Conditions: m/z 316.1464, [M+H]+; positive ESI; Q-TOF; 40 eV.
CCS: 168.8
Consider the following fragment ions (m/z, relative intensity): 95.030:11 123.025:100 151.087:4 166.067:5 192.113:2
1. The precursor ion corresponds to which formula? C17H19FN3O2+
2. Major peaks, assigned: 166.067 C9H9FNO+, 151.087 C8H11N2O+, 123.025 C7H4FO+, 95.030 C6H4F+
3. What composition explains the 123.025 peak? C7H4FO+
4. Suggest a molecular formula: C17H18FN3O2
5. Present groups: amide, methoxy, benzene ring, pyridine, piperazine, aryl fluoride
6. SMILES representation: COc1ccc(N2CCN(C(=O)c3ccccc3F)CC2)nc1
